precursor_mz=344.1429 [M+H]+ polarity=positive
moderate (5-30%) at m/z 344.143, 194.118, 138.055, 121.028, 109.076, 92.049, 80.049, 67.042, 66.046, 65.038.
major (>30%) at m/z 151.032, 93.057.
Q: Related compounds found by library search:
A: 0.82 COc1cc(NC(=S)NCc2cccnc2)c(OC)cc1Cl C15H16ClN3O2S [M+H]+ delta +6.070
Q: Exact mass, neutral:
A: 343.1354
Q: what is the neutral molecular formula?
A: C18H21N3O2S
Q: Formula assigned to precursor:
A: C18H22N3O2S+
Q: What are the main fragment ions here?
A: 151.032 C7H7N2S+; 93.057 C6H7N+; 92.049 C6H6N+
Q: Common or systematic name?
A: N-(4-isobutoxybenzoyl)-N'-(3-pyridinylmethyl)thiourea
Q: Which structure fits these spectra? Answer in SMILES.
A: CC(C)COc1ccc(C(=O)NC(=S)NCc2cccnc2)cc1
Q: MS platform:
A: Orbitrap ID-X, MSn scans merged into one pseudo-MS2
Q: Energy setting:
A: merged NCE 20/30/40/60
